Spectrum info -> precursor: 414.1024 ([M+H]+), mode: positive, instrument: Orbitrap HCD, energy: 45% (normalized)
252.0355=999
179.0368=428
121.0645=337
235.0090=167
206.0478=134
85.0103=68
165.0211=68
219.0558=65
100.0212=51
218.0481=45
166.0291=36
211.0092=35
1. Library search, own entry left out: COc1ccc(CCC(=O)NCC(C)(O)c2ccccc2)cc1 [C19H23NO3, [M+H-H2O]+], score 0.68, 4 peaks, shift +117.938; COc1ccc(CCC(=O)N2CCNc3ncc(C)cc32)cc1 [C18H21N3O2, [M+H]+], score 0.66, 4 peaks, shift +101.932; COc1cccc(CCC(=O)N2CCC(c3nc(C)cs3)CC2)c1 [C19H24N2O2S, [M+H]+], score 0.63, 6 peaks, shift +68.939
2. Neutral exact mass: 413.0965
3. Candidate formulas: C21H20ClN3O2S (-3.3 ppm), C19H13F2N5O4 (+3.8 ppm), C19H14ClF2N7 (-3.9 ppm), C18H15N5O7 (-4.9 ppm); 111 CHNOPSFCl formulas within 5 ppm
4. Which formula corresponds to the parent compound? C21H20ClN3O2S
5. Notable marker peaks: 121.0645 = methoxybenzyl
6. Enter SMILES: c1cc(Cl)ccc1-n1nc2c(c1NC(=O)CCc1ccc(OC)cc1)CSC2
